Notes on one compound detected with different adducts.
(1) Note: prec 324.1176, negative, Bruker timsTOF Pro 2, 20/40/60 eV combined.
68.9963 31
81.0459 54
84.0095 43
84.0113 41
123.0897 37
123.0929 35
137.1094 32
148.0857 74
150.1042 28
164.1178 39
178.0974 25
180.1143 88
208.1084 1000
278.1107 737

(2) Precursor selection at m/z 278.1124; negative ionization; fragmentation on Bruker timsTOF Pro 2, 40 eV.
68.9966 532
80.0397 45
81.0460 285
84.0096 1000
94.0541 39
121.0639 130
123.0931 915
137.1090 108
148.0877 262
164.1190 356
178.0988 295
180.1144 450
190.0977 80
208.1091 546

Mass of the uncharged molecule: 279.1194 from 324.1176 as [M+HCOO]-, 279.1197 from 278.1124 as [M-H]-.
Q: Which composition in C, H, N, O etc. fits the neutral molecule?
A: C11H16F3N3O2
Q: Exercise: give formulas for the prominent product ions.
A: from the [M-H]- precursor, 208.1091 C10H14N3O2-, 180.1144 C9H14N3O-, 123.0931 C7H11N2-, 84.0096 C3H2NO2-, 68.9966 CF3-
Q: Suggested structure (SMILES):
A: CC(C)Cc1cc(C(=O)NCC(O)C(F)(F)F)[nH]n1
